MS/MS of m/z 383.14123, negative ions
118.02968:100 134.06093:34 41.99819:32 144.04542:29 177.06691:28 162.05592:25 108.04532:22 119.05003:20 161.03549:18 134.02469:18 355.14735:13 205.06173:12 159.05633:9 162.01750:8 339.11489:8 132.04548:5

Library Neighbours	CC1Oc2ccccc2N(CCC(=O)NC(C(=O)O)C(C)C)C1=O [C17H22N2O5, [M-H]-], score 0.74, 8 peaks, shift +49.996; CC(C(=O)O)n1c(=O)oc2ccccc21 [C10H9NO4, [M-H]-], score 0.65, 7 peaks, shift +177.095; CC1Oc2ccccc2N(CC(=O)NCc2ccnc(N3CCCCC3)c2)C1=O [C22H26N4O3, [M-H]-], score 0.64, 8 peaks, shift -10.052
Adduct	[M-H]-
Neutral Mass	384.1485
Candidate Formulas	C21H21FN2O4 (-0.1 ppm), C9H21F5N8OS (+1.5 ppm), C13H25FN4O6S (+1.6 ppm); 61 CHNOPSFCl formulas within 5 ppm
Formula	C21H21FN2O4
Precursor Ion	C21H20FN2O4-
Fragments	134.06093 C8H8NO-; 118.02968 C7H4NO-; 41.99819 CNO-
Groups	amide, lactam, benzene ring, aryl fluoride
Smiles	CC1Oc2c(cccc2C(=O)NC2(c3ccc(F)cc3)CCOCC2)NC1=O
Instrument	Orbitrap ID-X
Collision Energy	NCE 60
